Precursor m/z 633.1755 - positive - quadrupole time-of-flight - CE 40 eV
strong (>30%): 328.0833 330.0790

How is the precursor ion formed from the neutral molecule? [2M+Na]+. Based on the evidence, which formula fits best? C15H16ClN3O2.
